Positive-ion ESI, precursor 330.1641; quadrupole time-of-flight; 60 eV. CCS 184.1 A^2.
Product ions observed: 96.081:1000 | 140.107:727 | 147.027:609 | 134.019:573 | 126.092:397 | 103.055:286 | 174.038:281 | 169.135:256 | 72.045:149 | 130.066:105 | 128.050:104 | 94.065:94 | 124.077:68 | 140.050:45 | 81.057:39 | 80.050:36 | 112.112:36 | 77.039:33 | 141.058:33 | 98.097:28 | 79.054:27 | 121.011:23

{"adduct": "[M+H]+", "formula": "C18H23N3OS", "smiles": "CN(C)C(=O)C1CCN(Cc2ncc(-c3ccccc3)s2)CC1", "name": "N,N-dimethyl-1-[(5-phenyl-1,3-thiazol-2-yl)methyl]piperidine-4-carboxamide"}
